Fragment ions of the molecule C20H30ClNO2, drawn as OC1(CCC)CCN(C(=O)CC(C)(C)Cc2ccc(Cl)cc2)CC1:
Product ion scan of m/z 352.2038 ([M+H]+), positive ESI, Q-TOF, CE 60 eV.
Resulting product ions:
84.0816:6 89.0393:3 103.0549:3 125.0158:100 126.1285:3 139.0314:6 141.0707:6 155.0862:3 156.0940:16 176.0392:2 191.0629:2
Ion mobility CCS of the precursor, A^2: 187.5
